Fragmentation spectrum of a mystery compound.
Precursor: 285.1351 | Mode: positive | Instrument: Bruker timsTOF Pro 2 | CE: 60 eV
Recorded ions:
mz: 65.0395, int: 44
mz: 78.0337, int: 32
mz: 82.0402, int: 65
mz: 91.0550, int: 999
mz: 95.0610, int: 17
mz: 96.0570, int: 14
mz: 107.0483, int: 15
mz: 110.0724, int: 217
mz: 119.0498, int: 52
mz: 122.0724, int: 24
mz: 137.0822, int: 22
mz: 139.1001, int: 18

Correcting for [M+H]+, the parent compound comes out at 285.1351 - 1.0073 = 284.1278 Da.
Of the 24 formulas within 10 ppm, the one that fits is C15H16N4O2 (+1.8 ppm, RDBE 10).
Fragment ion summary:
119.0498 C8H7O+, loss of C7H10N4O
110.0724 C5H8N3+, loss of C10H9NO2
91.0550 C7H7+, loss of C8H10N4O2; benzyl/tropylium
82.0402 C3H4N3+, loss of C12H13NO2
65.0395 C5H5+, loss of C10H12N4O2
Our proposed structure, n1nc[nH]c1C1CCN(C(=O)C2Cc3ccccc3O2)C1, matches the formula C15H16N4O2.
